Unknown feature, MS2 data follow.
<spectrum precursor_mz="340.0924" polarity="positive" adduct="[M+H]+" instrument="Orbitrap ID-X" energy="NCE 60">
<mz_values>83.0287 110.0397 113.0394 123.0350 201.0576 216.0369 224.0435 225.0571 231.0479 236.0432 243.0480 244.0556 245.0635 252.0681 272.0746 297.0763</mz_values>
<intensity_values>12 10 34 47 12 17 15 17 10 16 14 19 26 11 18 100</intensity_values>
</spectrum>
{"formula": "C13H9F4N7", "smiles": "CNc1ncc(-c2nnnn2-c2ccc(F)cc2)c(C(F)(F)F)n1"}
